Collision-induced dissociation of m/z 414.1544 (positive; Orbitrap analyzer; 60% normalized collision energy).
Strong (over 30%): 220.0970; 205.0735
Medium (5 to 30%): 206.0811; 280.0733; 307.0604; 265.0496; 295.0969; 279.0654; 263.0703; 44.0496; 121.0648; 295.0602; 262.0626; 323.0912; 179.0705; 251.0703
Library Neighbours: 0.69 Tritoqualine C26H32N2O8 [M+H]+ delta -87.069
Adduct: [M+H]+
Formula: C22H23NO7
Class: Alkaloids and derivatives > Phthalide isoquinolines
Smiles: COc1ccc2c(c1OC)C(=O)OC2C1c2c(cc3c(c2OC)OCO3)CCN1C
Name: Gnoscopine
Main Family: Papaveraceae
